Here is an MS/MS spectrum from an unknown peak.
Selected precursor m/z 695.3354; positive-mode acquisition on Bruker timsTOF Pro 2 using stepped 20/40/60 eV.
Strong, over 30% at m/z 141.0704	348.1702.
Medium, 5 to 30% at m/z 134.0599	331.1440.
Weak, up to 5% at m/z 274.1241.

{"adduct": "[2M+H]+", "formula": "C21H21N3O2", "smiles": "CN(Cc1cccc(C(N)=O)c1)C(=O)NCc1ccc2ccccc2c1"}
